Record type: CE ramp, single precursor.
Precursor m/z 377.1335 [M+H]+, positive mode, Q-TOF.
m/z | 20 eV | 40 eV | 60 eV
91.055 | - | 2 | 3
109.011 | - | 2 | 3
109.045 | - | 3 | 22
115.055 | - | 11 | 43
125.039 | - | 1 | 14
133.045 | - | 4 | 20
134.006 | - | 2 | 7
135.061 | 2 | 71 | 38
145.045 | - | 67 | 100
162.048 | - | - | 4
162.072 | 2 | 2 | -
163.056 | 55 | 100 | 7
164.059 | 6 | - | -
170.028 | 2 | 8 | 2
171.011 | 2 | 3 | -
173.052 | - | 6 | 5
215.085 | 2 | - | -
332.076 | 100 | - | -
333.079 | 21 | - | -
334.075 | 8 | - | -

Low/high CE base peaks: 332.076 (C17H15FNO3S+) / 145.045 (C10H6F+).
State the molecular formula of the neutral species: C19H21FN2O3S
Please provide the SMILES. CN(C)S(=O)(=O)c1ccccc1CNC(=O)C1CC1c1ccccc1F
